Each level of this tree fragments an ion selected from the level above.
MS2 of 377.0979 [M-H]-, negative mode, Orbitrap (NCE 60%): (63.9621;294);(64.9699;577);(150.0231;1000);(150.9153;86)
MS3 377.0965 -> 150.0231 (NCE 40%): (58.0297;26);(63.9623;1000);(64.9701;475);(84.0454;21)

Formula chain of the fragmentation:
C18H18FN2O4S- -(C14H10FNO)-> C4H8NO3S-
Question: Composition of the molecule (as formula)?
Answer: C18H19FN2O4S
Question: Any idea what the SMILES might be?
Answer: O=S(=O)(NC1CCOC1)c1cccc(C(=O)Nc2ccc(F)c(C)c2)c1
